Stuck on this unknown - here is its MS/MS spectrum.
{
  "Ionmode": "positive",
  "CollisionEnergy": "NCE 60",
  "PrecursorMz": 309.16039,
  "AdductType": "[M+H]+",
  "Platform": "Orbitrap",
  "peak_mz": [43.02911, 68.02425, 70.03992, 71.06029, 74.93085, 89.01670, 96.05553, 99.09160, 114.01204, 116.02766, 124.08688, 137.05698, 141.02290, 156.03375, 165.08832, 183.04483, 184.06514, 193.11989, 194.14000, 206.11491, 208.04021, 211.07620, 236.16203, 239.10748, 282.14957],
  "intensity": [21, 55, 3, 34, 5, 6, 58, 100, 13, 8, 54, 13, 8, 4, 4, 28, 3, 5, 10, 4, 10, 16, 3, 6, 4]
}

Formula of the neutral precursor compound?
C12H20N8S
Which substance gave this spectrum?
N2,N2,N4-TRIETHYL-6-[3-(METHYLSULFANYL)-1H-1,2,4-TRIAZOL-1-YL]-1,3,5-TRIAZINE-2,4-DIAMINE
SMILES:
CCNc1nc(N(CC)CC)nc(-n2cnc(SC)n2)n1
